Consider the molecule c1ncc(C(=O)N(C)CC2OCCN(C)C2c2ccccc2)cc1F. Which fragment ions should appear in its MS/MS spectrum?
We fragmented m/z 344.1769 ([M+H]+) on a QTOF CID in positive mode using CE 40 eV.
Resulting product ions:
strong (>30%): 124.020
medium (5-30%): 96.025 99.068 190.123
weak (<5%): 117.070 91.054 144.081 167.062
